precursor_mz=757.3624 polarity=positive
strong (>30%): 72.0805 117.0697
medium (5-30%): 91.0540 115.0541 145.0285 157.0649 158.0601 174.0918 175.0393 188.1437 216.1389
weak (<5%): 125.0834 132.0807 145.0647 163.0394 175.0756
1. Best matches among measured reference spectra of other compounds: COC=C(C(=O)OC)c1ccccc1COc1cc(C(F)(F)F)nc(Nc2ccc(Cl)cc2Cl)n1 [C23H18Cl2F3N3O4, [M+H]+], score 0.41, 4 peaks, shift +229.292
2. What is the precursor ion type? [M+H]+
3. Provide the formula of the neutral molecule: C42H52N4O7S
4. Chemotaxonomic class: Peptidomimetics / Hybrid peptides
5. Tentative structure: COc1ccc2cc(S(=O)(=O)NC(CC(=O)NC(Cc3ccc(CN4C(C)CCCC4C)cc3)C(=O)N(C)C(C)C)c3ccc4c(c3)OCO4)ccc2c1
6. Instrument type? Orbitrap ID-X
7. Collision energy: 60% (normalized)
